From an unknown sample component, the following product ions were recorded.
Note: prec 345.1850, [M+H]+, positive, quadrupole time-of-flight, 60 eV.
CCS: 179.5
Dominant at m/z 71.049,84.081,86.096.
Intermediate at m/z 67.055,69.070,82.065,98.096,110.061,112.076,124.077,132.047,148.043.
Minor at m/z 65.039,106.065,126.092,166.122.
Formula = C16H28N2O4S
Name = 2-(oxolan-2-yl)-1-[4-(piperidine-1-sulfonyl)piperidin-1-yl]ethan-1-one
Smiles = O=C(CC1CCCO1)N1CCC(S(=O)(=O)N2CCCCC2)CC1
